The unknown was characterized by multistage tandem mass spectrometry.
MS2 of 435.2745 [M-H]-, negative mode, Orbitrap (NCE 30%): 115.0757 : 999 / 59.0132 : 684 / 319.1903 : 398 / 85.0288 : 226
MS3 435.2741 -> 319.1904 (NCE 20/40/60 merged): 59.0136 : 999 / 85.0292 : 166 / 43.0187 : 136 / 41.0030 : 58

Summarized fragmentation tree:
C25H39O6- -(C6H12O2)-> C19H27O4-
formula: C25H40O6
name: Simvastatin acid
smiles: C1(C)C=C2C=CC(C)C(CCC(O)CC(O)CC(=O)O)C2C(OC(=O)C(C)(C)CC)C1
